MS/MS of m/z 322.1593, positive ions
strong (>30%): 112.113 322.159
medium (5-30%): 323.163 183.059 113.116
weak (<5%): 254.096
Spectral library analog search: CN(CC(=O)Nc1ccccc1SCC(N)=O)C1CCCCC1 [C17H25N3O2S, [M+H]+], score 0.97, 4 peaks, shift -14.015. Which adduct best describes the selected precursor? [M+H]+. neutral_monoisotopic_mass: 321.1511. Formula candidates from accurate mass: C16H23N3O2S (+2.9 ppm), C17H24NO3P (+8.2 ppm), C11H21F2N7S (-8.4 ppm), C13H19N7O3 (-9.1 ppm); 34 CHNOPSFCl formulas within 10 ppm. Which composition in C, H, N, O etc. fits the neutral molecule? C16H23N3O2S. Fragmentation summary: 254.096 C11H16N3O2S+, 183.059 C8H11N2OS+, 112.113 C7H14N+. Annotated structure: CN(CC(=O)Nc1ccccc1SCC(N)=O)C1CCCC1. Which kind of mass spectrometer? Bruker timsTOF Pro 2. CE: 20 eV.
